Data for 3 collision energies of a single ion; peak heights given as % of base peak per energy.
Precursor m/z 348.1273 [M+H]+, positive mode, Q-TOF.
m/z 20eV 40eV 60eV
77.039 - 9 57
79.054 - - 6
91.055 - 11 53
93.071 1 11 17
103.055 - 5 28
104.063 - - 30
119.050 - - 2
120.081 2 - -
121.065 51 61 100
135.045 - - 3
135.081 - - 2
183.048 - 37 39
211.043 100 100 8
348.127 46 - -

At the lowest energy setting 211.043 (C10H11O3S+) is the base peak; at the highest, 121.065 (C8H9O+) is.
Q: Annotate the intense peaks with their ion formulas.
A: 211.043 C10H11O3S+; 183.048 C9H11O2S+; 121.065 C8H9O+; 104.063 C8H8+; 103.055 C8H7+; 93.071 C7H9+; 91.055 C7H7+; 77.039 C6H5+
Q: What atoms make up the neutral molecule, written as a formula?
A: C18H21NO4S
Q: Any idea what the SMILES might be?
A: Cc1cc(S(C)(=O)=O)cc(C(=O)N2CCCc3occc3C2)c1C
